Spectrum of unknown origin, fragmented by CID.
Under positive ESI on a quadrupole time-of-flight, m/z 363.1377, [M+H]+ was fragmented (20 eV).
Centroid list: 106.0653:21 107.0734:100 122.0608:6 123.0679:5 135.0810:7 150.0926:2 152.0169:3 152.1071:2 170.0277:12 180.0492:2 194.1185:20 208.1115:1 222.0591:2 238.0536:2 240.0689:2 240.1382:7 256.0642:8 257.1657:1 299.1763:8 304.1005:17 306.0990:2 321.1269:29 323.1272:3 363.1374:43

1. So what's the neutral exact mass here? 362.1300
2. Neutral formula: C18H22N2O4S
3. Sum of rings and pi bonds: 9
4. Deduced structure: COc1ccc(CCNC(C)=O)cc1S(=O)(=O)N(C)c1ccccc1
5. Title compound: N-(2-{4-methoxy-3-[methyl(phenyl)sulfamoyl]phenyl}ethyl)acetamide
